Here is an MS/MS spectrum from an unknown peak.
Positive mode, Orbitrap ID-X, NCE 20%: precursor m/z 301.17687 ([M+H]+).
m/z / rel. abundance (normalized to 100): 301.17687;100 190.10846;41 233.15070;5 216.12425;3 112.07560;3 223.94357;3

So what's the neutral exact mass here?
300.1699
Parent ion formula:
C15H21N6O+
Can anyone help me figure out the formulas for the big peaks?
233.15070 C11H17N6+; 216.12425 C11H14N5+; 190.10846 C9H12N5+
What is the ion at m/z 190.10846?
C9H12N5+
Precursor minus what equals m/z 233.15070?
C4H4O
Predicted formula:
C15H20N6O
Unsaturation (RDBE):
9
Functional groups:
amide; aniline nitrogen; pyrrolidine; pyrazole; pyrimidine
Assigned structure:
O=C(NCCn1ncc2c(N3CCCC3)ncnc21)C1CC1
